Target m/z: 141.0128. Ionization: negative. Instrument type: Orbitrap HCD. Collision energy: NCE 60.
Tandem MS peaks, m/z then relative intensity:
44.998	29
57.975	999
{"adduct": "[M-H]-", "formula": "C5H6N2OS", "name": "methylthiouracil", "smiles": "Cc1cc(=O)nc(S)[nH]1"}
